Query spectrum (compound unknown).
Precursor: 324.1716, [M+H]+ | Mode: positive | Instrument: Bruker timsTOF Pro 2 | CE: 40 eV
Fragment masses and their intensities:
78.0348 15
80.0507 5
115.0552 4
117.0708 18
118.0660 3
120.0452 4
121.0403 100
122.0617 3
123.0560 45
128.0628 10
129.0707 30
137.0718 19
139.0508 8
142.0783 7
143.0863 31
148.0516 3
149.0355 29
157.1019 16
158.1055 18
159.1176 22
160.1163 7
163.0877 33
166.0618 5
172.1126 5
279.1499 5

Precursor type [M+H]+; M(neutral) = 324.1716 - 1.0073 = 323.1643 Da.
Formula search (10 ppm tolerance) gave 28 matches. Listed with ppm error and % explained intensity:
C16H22FN3O3 -0.6 ppm, 97%
C19H21N3O2 +2.9 ppm, 98%
C14H22ClN7 +5.6 ppm, 93%
C16H25N3O2S -7.5 ppm, 98%
Result: C19H21N3O2 (+2.9 ppm, RDBE 11). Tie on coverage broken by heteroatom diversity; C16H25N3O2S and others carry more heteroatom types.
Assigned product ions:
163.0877 C9H11N2O+, loss of C10H11NO
159.1176 C12H15+, loss of C7H7N3O2
157.1019 C12H13+, loss of C7H9N3O2
149.0355 C7H5N2O2+, loss of C12H17N
143.0863 C11H11+, loss of C8H11N3O2
129.0707 C10H9+, loss of C9H13N3O2
123.0560 C6H7N2O+, loss of C13H15NO
121.0403 C6H5N2O+, loss of C13H17NO
117.0708 C9H9+, loss of C10H13N3O2
Best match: N5-[6-(propan-2-yl)-2,3-dihydro-1H-inden-1-yl]pyridine-2,5-dicarboxamide (C19H21N3O2), SMILES CC(C)c1ccc2c(c1)C(NC(=O)c1ccc(C(N)=O)nc1)CC2
